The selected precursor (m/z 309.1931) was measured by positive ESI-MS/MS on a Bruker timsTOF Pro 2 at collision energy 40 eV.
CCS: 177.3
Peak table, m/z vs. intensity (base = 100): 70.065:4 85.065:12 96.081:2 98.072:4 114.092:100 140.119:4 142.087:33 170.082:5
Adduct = [M+H]+
Neutral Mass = 308.1848
Precursor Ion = C15H25N4O3+
Fragments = 142.087 C7H12NO2+; 114.092 C6H12NO+; 85.065 C5H9O+
Formula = C15H24N4O3
Rdbe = 6
Groups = amide, lactam, alcohol, pyrazole
Smiles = Cc1cc(NC(=O)CN2CCCCC(O)C2=O)nn1C(C)C
